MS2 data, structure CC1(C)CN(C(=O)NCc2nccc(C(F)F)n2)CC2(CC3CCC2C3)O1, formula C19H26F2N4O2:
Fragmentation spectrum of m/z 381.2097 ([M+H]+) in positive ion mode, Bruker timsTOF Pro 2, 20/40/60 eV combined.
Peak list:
strong (>30%): 381.2101 [C19H27F2N4O2+] 363.2001 [C19H25F2N4O+] 178.1599
medium (5-30%): 186.0483 [C7H6F2N3O+] 79.0553 107.0864 196.1705 [C12H22NO+] 125.0968 [C8H13O+]
